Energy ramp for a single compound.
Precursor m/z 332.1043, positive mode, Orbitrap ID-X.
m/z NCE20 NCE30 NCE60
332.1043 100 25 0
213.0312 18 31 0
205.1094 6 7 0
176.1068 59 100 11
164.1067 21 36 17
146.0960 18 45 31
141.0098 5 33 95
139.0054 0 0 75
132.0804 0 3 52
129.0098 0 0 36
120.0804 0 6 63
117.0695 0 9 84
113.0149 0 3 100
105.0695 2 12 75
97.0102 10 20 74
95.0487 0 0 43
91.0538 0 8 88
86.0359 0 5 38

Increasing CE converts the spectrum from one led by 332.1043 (C18H19ClNO3+) to one led by 113.0149 (C6H6Cl+).
ADDUCT: [M+H]+
FRAGMENTS: 213.0312 C10H10ClO3+; 176.1068 C11H14NO+; 164.1067 C10H14NO+; 146.0960 C10H12N+; 141.0098 C7H6ClO+; 132.0804 C9H10N+; 129.0098 C6H6ClO+; 120.0804 C8H10N+
FORMULA: C18H18ClNO3
SMILES: O=C(COc1ccc(Cl)cc1)N1CCOC(c2ccccc2)C1
